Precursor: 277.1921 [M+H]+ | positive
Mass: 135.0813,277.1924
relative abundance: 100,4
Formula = C16H24N2O2
Fragments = 135.0813 C9H11O+
Groups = amide, methoxy, primary amine, benzene ring
Smiles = COc1ccc(CN(C)C(=O)C2CCCC2N)cc1C
Instrument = Bruker timsTOF Pro 2
Collision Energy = 20 eV
Ccs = 171.0
